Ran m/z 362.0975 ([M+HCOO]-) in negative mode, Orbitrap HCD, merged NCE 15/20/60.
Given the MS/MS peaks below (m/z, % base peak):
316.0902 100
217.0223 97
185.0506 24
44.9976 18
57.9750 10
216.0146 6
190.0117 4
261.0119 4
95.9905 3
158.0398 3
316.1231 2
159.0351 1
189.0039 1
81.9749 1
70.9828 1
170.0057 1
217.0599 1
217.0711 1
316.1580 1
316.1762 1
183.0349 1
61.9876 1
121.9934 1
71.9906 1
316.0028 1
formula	C16H16FN3OS
smiles	CC(C)(C)NC(=O)c1csc2nc(-c3ccc(F)cc3)cn12
